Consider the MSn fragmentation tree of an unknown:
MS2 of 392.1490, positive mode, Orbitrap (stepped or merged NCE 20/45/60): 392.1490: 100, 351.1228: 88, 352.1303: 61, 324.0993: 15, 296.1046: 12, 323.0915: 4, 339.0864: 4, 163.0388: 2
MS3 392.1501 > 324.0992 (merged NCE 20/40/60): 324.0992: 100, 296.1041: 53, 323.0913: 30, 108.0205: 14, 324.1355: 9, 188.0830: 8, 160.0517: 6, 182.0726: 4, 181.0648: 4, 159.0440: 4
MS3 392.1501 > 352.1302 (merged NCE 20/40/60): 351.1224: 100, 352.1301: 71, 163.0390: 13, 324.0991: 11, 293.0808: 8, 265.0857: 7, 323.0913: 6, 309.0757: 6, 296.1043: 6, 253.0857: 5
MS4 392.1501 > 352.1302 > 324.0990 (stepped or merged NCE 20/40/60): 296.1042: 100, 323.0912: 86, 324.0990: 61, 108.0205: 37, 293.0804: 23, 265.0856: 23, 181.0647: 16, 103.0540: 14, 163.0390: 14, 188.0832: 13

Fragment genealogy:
C23H22NO5+ -(C4H6N)-> C19H16O5+
C23H22NO5+ -(C2H2N)-> C21H20O5+ -(C2H4)-> C19H16O5+
- Selected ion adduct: [M+H]+
- What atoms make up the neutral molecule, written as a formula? C23H21NO5
- Which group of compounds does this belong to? Isoflavonoids / Isoflav-2-enes
- Enter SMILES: CCc1cc2c(=O)c(-c3ccc4c(c3)OCCCO4)c(C)oc2cc1OCC#N
